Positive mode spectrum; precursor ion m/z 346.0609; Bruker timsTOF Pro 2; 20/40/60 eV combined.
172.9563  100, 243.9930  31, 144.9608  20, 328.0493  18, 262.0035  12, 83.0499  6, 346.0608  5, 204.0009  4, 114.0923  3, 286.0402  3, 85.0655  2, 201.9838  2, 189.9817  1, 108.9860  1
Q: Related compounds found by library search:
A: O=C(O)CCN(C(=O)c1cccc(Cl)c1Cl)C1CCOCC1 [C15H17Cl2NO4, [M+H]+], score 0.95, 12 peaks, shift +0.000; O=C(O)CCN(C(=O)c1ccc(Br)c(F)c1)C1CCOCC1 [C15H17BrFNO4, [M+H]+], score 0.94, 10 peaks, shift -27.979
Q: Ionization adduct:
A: [M+H]+
Q: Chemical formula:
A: C15H17Cl2NO4
Q: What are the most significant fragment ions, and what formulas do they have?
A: 243.9930 C10H8Cl2NO2+; 172.9563 C7H3Cl2O+; 144.9608 C6H3Cl2+
Q: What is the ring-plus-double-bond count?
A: 7
Q: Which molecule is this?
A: 3-[1-(2,5-dichlorophenyl)-N-(oxan-4-yl)formamido]propanoic acid
Q: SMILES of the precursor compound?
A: O=C(O)CCN(C(=O)c1cc(Cl)ccc1Cl)C1CCOCC1
